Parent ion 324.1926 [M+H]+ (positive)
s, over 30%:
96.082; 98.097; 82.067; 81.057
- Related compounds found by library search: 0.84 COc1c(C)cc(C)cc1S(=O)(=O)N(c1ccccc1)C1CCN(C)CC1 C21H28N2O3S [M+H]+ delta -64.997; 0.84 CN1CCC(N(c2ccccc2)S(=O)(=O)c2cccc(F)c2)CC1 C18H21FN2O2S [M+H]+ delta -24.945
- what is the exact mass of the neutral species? 323.1845
- Chemical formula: C16H25N3O4
- Fragment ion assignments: 98.097 C6H12N+; 96.082 C6H10N+; 82.067 C5H8N+
- Mass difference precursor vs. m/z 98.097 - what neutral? C10H14N2O4
- Inferred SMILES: COC1CCCCN(CC(=O)NCCc2c(C)noc2C)C1=O
- Which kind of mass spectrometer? Bruker timsTOF Pro 2
- CE: 60 eV
- Collision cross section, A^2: 165.0
